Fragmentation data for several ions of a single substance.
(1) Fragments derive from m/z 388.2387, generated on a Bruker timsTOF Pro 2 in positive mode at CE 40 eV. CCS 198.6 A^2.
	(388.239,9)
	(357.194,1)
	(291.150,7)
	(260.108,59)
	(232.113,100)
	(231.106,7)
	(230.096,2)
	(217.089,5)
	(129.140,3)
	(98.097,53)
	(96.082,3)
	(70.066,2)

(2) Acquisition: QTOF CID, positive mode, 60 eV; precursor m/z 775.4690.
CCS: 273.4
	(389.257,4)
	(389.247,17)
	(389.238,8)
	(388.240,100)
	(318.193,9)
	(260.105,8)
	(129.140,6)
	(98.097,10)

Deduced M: 387.2314 from 388.2387 as [M+H]+, 387.2309 from 775.4690 as [2M+H]+.
Question: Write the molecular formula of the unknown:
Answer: C25H29N3O
Question: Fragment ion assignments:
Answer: from the [M+H]+ precursor, 291.150 C19H19N2O+; 260.108 C18H14NO+; 232.113 C17H14N+; 231.106 C17H13N+; 98.097 C6H12N+
Question: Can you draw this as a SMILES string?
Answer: Cc1nc2ccccc2c(-c2ccccc2)c1CC(=O)N(C)C1CCN(C)CC1
Question: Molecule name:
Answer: N-methyl-2-(2-methyl-4-phenylquinolin-3-yl)-N-(1-methylpiperidin-4-yl)acetamide
